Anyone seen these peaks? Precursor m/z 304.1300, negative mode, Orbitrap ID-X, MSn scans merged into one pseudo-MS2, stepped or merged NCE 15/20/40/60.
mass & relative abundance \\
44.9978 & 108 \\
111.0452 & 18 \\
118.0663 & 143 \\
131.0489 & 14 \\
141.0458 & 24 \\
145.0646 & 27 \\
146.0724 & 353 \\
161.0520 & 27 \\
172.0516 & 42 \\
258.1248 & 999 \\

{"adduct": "[M+HCOO]-", "formula": "C14H17N3O2", "rdbe": "8", "smiles": "c1(NC(=O)C2CCOCC2)ccc2c(C)[nH]nc2c1", "name": "N-(3-methyl-1H-indazol-6-yl)oxane-4-carboxamide"}
